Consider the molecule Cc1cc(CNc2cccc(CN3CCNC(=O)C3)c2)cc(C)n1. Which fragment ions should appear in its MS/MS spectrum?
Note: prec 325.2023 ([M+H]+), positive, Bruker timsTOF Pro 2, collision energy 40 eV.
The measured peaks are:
strong (>30%): 121.089 [C8H11N+] 184.113 209.110 [C14H13N2+] 210.116 [C14H14N2+] 225.139 [C15H17N2+]
medium (5-30%): 108.081 [C7H10N+] 120.082 [C8H10N+] 144.082 [C10H10N+] 169.088 182.096 [C13H12N+] 195.094 [C13H11N2+] 208.113 [C15H14N+] 223.124 [C15H15N2+] 224.131 [C15H16N2+]
Ion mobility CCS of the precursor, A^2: 170.2
